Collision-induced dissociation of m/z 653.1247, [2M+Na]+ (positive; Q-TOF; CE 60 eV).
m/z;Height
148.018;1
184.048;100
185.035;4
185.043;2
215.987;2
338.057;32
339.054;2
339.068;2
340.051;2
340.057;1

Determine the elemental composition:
C15H13N3O3S
Which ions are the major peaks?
338.057 C15H13N3NaO3S+, 184.048 C8H7N3NaO+
Output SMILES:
O=C(O)CC(NC(=O)c1cccc2cn[nH]c12)c1cccs1
